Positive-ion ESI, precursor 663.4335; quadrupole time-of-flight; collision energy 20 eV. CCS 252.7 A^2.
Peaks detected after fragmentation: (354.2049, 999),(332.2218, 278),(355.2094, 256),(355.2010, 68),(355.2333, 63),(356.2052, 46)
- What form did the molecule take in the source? [2M+H]+
- Monoisotopic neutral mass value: 331.2147
- Deduce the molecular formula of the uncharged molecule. C20H29NO3
- Elemental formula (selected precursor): C40H59N2O6+
- Top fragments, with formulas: 332.2218 C20H30NO3+
